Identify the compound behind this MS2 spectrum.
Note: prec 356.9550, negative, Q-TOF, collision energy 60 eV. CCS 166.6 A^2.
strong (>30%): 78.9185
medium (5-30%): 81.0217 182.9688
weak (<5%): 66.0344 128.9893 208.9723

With [M-H]- as the ion type, we get M = 356.9550 + 1.0073 = 357.9623.
The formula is C12H11BrN2O4S (0.0 ppm, RDBE 8).
So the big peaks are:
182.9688 C7H6BrN-, loss of C5H4NO4S
81.0217 C4H3NO-, loss of C8H7BrNO3S
78.9185 Br-, loss of C12H10N2O4S; bromide
Matched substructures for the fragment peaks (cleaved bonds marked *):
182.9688 *Nc1ccc(Br)c(C)c1
On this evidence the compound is 4-[(4-bromo-3-methylphenyl)sulfamoyl]-1H-pyrrole-2-carboxylic acid (C12H11BrN2O4S), SMILES S(=O)(=O)(Nc1ccc(Br)c(C)c1)c1c[nH]c(C(=O)O)c1.
